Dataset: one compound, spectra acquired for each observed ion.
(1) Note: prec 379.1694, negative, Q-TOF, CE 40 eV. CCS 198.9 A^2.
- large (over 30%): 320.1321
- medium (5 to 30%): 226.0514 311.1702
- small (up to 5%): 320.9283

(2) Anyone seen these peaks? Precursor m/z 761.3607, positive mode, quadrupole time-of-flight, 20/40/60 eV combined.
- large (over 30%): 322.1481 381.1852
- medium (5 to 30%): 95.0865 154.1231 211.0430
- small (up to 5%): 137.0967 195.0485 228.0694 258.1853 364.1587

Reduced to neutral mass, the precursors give 380.1767 from 379.1694 as [M-H]-; 380.1767 from 761.3607 as [2M+H]+.
Formula: C19H28N2O4S
Fragments: from the [2M+H]+ precursor, 322.1481 C17H24NO3S+; 228.0694 C10H14NO3S+; 211.0430 C10H11O3S+; 154.1231 C9H16NO+; 95.0865 C7H11+
Smiles: CC1(C)Cc2cccc(S(=O)(=O)NC(CC(N)=O)C3CCCCC3)c2O1
Name: 3-cyclohexyl-3-(2,2-dimethyl-2,3-dihydro-1-benzofuran-7-sulfonamido)propanamide
